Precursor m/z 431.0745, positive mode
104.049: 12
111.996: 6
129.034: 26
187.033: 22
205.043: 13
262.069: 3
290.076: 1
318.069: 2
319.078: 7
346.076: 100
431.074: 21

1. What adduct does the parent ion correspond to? [M+H]+
2. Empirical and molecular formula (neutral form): C21H14N6OS2
3. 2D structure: c1sc(-n2[nH]c(-c3ccccc3)c(N=Nc3nccs3)c2=O)nc1-c1ccccc1
4. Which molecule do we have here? BTSA1
5. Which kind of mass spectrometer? Orbitrap ID-X
6. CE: NCE 20
